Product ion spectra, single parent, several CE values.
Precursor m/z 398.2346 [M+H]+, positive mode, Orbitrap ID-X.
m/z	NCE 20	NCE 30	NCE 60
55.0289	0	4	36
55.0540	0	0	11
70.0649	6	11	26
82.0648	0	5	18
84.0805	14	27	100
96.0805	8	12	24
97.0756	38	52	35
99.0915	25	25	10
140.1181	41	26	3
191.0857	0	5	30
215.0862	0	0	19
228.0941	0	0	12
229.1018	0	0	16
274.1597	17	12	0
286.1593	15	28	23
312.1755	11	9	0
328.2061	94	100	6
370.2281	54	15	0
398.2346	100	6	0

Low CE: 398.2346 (C25H28N5+) most intense. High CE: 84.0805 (C5H10N+) most intense.
FRAGMENTS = 328.2061 C24H26N+, 312.1755 C23H22N+, 286.1593 C21H20N+, 274.1597 C20H20N+, 229.1018 C18H13+, 228.0941 C18H12+, 215.0862 C17H11+, 191.0857 C15H11+
FORMULA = C25H27N5
CLASS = Benzenoids / Dibenzocycloheptenes
NAME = AT-56
SMILES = C1=Cc2ccccc2C(=C2CCN(CCCCc3nn[nH]n3)CC2)c2ccccc21
